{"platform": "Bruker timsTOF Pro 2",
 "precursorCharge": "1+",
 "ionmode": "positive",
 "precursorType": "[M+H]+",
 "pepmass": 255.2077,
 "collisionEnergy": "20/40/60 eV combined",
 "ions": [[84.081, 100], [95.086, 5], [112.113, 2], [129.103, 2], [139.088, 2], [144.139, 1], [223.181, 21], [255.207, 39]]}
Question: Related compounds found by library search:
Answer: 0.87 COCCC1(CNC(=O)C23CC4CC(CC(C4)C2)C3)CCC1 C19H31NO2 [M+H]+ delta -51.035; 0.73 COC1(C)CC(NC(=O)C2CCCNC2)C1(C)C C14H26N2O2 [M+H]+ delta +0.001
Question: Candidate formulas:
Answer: C14H26N2O2 (+3.9 ppm), C7H23FN8O (+10.0 ppm)
Question: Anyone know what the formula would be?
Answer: C14H26N2O2
Question: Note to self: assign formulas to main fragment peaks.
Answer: 223.181 C13H23N2O+, 95.086 C7H11+, 84.081 C5H10N+
Question: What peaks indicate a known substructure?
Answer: 84.081 = tetrahydropyridinium (piperidine type)
Question: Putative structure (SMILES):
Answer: N(C(=O)C1CCCCN1)C1CC(C)(OC)C1(C)C
